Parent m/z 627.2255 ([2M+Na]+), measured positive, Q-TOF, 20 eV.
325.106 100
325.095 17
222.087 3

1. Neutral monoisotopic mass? 302.1179
2. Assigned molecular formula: C15H15FN4O2
